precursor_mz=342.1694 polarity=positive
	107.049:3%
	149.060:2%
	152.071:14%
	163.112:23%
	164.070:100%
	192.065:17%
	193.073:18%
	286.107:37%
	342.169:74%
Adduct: [M+H]+
Neutral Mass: 341.1627
Formula: C20H23NO4
Smiles: CCC(C)c1ccc(OCC(=O)Nc2ccc3c(c2)OCCO3)cc1
Instrument: Orbitrap ID-X
Collision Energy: NCE 20
